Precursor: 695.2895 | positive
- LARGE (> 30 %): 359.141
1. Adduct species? [2M+Na]+
2. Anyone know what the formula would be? C17H24N2O3S
3. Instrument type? Bruker timsTOF Pro 2
4. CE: 20/40/60 eV combined
5. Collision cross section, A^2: 266.3
